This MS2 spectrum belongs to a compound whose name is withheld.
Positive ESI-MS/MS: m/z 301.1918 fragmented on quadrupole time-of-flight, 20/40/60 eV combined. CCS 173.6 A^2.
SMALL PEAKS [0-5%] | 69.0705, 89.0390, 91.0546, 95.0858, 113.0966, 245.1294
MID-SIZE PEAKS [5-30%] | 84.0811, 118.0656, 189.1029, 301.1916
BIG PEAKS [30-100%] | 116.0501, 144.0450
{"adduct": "[M+H]+", "neutral_mass": "300.1838", "precursor_ion": "C18H25N2O2+", "fragments": "189.1029 C11H13N2O+; 144.0450 C9H6NO+; 118.0656 C8H8N+; 116.0501 C8H6N+; 95.0858 C7H11+; 84.0811 C5H10N+", "formula": "C18H24N2O2", "rdbe": "8", "groups": "amide; benzene ring; indole", "name": "N-(2,2-dimethyloxan-4-yl)-N-ethyl-1H-indole-5-carboxamide", "smiles": "CCN(C(=O)c1ccc2[nH]ccc2c1)C1CCOC(C)(C)C1"}
